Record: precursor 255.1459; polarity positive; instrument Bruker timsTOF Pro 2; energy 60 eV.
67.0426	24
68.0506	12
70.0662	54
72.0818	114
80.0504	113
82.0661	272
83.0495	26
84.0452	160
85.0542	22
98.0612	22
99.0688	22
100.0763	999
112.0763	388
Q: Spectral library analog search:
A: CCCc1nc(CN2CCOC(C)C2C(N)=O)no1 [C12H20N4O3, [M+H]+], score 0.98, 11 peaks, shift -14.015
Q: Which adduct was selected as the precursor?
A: [M+H]+
Q: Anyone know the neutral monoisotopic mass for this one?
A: 254.1379
Q: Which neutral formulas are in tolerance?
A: C11H18N4O3 (+2.9 ppm), C9H23N2O4P (-3.6 ppm), C9H20F2N4S (+3.7 ppm); 10 CHNOPSFCl formulas within 10 ppm
Q: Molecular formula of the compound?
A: C11H18N4O3
Q: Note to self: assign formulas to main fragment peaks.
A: 112.0763 C6H10NO+; 100.0763 C5H10NO+; 84.0452 C4H6NO+; 82.0661 C5H8N+; 80.0504 C5H6N+; 72.0818 C4H10N+; 70.0662 C4H8N+
Q: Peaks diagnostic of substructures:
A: 100.0763 = methylene-morpholinium
Q: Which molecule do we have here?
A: (2R,3S)-4-[(5-ethyl-1,2,4-oxadiazol-3-yl)methyl]-2-methylmorpholine-3-carboxamide
Q: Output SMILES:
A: CCc1nc(CN2CCOC(C)C2C(N)=O)no1
